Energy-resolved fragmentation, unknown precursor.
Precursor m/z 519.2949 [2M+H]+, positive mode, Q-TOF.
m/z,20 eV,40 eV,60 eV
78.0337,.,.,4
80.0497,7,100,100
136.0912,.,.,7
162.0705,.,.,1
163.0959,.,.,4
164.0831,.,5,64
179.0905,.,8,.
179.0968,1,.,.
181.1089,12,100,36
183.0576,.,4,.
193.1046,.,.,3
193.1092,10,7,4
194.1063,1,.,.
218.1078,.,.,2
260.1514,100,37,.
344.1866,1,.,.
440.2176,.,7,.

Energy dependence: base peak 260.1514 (C13H18N5O+) at low CE -> 80.0497 (C5H6N+) at high CE.
FRAGMENTS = 260.1514 C13H18N5O+; 193.1092 C9H13N4O+; 181.1089 C8H13N4O+; 164.0831 C8H10N3O+; 80.0497 C5H6N+
FORMULA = C13H17N5O
SMILES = Cn1cc(N2CCC(NCc3cc[nH]c3)C2=O)cn1
